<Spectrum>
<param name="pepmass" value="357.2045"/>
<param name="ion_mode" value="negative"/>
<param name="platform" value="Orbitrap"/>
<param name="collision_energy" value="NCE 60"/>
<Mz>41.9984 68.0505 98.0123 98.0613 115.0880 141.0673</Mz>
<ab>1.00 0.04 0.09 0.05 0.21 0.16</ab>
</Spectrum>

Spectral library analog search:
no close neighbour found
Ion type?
[M-H]-
Possible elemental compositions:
C18H26N6O2 (+0.1 ppm), C20H29F3O2 (-0.5 ppm), C17H30F4O3 (-3.7 ppm), C15H32F2N2O3S (+4.5 ppm); 19 CHNOPSFCl formulas within 5 ppm
Suggest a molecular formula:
C18H26N6O2
Q: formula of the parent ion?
C18H25N6O2-
Which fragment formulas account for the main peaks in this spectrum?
141.0673 C6H9N2O2-; 115.0880 C5H11N2O-; 41.9984 CNO-
Key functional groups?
amide, urea, pyridine, pyrazole
What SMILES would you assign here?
CCCc1c(NC(=O)NC(CCC)C(N)=O)cnn1-c1cc(C)ccn1
Identify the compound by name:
(2S)-2-({[1-(4-methylpyridin-2-yl)-5-propyl-1H-pyrazol-4-yl]carbamoyl}amino)pentanamide
